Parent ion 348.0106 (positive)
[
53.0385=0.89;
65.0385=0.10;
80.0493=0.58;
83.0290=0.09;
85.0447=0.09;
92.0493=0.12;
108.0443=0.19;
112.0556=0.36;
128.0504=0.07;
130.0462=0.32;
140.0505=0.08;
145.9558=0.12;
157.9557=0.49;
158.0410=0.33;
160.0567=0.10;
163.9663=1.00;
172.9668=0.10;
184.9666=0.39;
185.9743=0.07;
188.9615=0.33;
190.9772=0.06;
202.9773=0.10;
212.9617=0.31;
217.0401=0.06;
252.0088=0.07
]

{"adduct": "[M+H]+", "neutral_mass": "347.0040", "candidate_formulas": "C17H6ClN5S (+0.2 ppm), C13H9Cl2F2N3O2 (-1.9 ppm), C9H12F2NO7PS (-2.0 ppm), C14H13Cl2FNO2P (-3.4 ppm), C17H8F3NS2 (-4.9 ppm); 55 CHNOPSFCl formulas within 5 ppm", "formula": "C13H9Cl2F2N3O2", "precursor_ion": "C13H10Cl2F2N3O2+", "smiles": "c1(C2CC2)nc(C(F)F)c(C(=O)Nc2ncc(Cl)cc2Cl)o1", "instrument": "Orbitrap ID-X", "collision_energy": "NCE 60"}
